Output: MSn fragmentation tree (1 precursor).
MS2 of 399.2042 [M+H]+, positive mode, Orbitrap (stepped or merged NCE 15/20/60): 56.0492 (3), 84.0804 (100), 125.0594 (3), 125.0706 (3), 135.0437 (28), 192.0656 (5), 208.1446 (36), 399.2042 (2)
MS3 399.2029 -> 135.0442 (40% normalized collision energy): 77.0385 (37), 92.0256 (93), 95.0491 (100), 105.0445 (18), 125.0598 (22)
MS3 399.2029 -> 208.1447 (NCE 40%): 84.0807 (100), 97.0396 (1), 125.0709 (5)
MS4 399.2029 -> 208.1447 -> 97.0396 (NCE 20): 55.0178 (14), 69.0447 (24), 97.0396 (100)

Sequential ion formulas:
C21H27N4O4+ -(C13H20N4O2)-> C8H7O2+
C21H27N4O4+ -(C10H9NO3)-> C11H18N3O+ -(C7H13N)-> C4H5N2O+
Empirical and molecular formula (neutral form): C21H26N4O4. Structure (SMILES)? COc1cccc(C(=O)NCC(=O)N2CCCCC2c2nnc(C3CCC3)o2)c1. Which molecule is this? N-{2-[2-(5-cyclobutyl-1,3,4-oxadiazol-2-yl)piperidin-1-yl]-2-oxoethyl}-3-methoxybenzamide.
